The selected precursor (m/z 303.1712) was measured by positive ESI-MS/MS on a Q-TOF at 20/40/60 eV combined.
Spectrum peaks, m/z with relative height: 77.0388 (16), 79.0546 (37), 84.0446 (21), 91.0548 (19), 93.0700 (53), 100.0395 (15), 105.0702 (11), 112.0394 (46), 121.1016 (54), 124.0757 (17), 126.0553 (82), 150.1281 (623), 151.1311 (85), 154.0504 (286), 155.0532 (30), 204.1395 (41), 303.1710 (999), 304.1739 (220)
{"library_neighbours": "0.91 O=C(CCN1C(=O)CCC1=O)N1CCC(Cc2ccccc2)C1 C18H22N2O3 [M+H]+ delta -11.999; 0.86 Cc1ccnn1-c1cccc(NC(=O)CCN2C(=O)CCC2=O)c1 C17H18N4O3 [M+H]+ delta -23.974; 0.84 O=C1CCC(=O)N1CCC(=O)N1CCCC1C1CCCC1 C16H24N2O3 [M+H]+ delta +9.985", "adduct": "[M+H]+", "formula": "C17H22N2O3", "precursor_ion": "C17H23N2O3+", "fragments": "154.0504 C7H8NO3+, 150.1281 C10H16N+, 126.0553 C6H8NO2+", "smiles": "O=C(CCN1C(=O)CCC1=O)N1CC2C3C=CC(CC3)C2C1"}
